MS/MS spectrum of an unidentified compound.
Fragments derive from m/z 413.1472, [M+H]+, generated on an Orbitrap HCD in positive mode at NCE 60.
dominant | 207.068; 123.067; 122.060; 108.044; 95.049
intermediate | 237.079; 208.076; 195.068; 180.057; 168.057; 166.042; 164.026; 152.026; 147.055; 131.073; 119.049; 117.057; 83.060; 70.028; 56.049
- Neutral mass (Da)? 412.1415
- Which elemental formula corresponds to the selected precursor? C20H22ClN6O2+
- MS2 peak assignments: 207.068 C11H12ClN2+; 168.057 C9H11ClN+; 131.073 C9H9N+; 95.049 C6H7O+; 56.049 C3H6N+
- Formula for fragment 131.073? C9H9N+
- What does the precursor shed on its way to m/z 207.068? C9H10N4O2
- Composition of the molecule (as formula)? C20H21ClN6O2
- How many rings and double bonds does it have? 13
- What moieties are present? amide; methoxy; aniline nitrogen; benzene ring; piperazine; aryl chloride
- Can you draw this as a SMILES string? COc1ccc(-n2nnc(C(=O)N3CCN(c4cc(Cl)ccc4C)CC3)n2)cc1
